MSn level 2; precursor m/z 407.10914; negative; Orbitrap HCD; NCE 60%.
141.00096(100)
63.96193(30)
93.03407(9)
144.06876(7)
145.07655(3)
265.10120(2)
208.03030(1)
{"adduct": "[M-H]-", "formula": "C19H24N2O4S2", "fragments": "144.06876 C9H8N2-, 141.00096 C6H5O2S-, 63.96193 O2S-", "smiles": "CC(C)CS(=O)(=O)Nc1ccc2c(c1)CCCN2S(=O)(=O)c1ccccc1"}
